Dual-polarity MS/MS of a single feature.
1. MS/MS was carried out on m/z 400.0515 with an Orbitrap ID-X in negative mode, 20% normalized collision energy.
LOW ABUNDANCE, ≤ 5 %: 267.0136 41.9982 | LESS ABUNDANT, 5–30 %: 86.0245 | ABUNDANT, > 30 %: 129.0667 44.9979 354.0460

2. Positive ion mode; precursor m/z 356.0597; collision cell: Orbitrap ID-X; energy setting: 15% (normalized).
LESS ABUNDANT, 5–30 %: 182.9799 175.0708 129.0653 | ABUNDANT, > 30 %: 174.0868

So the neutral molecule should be 355.0533 from 400.0515 as [M+HCOO]-, 355.0524 from 356.0597 as [M+H]+.
Molecular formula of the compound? C14H18BrN3O3. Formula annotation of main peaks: from the [M+H]+ precursor, 182.9799 C8H8Br+; 174.0868 C6H12N3O3+; 129.0653 C5H9N2O2+. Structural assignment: CC(NC(=O)N1CCOC(C(N)=O)C1)c1ccc(Br)cc1.
